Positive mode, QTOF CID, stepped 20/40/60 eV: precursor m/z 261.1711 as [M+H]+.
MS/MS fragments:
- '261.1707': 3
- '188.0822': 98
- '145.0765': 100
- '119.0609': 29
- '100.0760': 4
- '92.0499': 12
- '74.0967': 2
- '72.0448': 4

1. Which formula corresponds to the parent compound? C14H20N4O
2. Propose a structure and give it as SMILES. CCN(CC)C(=O)NCc1cn2cccc(C)c2n1
3. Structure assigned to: 3,3-diethyl-1-({8-methylimidazo[1,2-a]pyridin-2-yl}methyl)urea
